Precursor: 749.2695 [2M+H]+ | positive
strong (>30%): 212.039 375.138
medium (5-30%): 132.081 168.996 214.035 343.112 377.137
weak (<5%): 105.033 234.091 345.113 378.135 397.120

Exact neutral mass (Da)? 374.1300
What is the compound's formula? C19H22N2O4S
Formula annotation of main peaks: 234.091 C16H12NO+, 212.039 C9H10NO3S+, 168.996 C7H5O3S+, 132.081 C9H10N+
Resolved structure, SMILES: O=S(=O)(c1cccc(C(=O)N2CC(OC)Cc3ccccc32)c1)N(C)C
Compound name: 3-(3-methoxy-1,2,3,4-tetrahydroquinoline-1-carbonyl)-N,N-dimethylbenzene-1-sulfonamide
Instrument: Bruker timsTOF Pro 2
Collision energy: 20/40/60 eV combined
Collision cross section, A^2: 259.0
